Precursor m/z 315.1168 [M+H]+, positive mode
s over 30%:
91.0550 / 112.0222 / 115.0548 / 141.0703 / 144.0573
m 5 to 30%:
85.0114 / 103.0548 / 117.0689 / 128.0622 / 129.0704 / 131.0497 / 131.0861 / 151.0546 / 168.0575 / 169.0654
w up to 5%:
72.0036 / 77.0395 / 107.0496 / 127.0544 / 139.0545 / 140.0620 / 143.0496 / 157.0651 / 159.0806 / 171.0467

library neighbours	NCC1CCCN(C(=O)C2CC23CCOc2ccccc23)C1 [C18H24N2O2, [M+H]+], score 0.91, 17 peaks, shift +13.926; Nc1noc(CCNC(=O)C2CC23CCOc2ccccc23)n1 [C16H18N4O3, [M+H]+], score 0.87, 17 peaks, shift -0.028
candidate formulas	C17H18N2O2S (+2.0 ppm), C22H15FO (-3.7 ppm), C10H15FN8OS (+6.9 ppm), C9H17ClF2N6O2 (+8.2 ppm); 53 CHNOPSFCl formulas within 10 ppm
formula	C17H18N2O2S
rdbe	10
name	N-[(5-methyl-1,3-thiazol-2-yl)methyl]-2,3-dihydrospiro[1-benzopyran-4,1'-cyclopropane]-3'-carboxamide
smiles	c1cccc2c1OCCC21CC1C(=O)NCc1ncc(C)s1
instrument	Bruker timsTOF Pro 2
collision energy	60 eV
ccs	178.8
